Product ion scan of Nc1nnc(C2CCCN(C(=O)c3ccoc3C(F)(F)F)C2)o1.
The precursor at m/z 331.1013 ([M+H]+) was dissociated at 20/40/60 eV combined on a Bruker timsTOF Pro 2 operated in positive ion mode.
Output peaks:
{"ions": [[107.0109,7,"C4H2F3+"],[120.0087,9],[135.0060,34,"C5H2F3O+"],[152.0827,29],[163.0010,97,"C6H2F3O2+"],[248.0843,27],[311.0964,78,"C13H13F2N4O3+"],[331.1021,100,"C13H14F3N4O3+"]]}
